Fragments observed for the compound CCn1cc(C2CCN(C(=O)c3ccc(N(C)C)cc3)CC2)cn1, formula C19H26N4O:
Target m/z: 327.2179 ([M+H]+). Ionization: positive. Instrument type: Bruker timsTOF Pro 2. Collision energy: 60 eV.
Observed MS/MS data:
s [>30%]: 77.039	105.058	120.081	148.076 | m [5-30%]: 79.055	80.050	81.046	91.055	93.070	103.055	104.050	109.077	118.066	119.073 | w [<5%]: 92.050	93.045	93.058	94.066	135.092
Ion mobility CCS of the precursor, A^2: 188.5
